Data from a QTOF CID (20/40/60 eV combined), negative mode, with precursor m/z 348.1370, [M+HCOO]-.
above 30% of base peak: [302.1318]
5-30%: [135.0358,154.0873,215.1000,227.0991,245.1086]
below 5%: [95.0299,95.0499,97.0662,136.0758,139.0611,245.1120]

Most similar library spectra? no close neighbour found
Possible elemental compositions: C16H18FN3O2 (+1.6 ppm), C11H21N5O3S (+7.5 ppm), C11H24F2NO4P (-7.6 ppm); 28 CHNOPSFCl formulas within 10 ppm
Proposed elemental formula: C16H18FN3O2
Note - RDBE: 9
Report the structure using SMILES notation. CNC(=O)C12CCOCC1CN(c1ccc(F)cc1C#N)C2
Compound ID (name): (3aR,7aR)-2-(2-cyano-4-fluorophenyl)-N-methyl-octahydropyrano[3,4-c]pyrrole-7a-carboxamide
